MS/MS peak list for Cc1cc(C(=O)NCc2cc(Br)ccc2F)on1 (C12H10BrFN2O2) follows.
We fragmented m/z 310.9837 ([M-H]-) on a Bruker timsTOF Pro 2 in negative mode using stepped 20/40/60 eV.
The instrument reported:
peaks = {78.919: (1.00, "Br-"), 227.947: (0.28, "C8H4BrFNO-"), 249.950: 0.24, 249.954: (0.10, "C10H4BrFN2-")}
CCS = 163.0
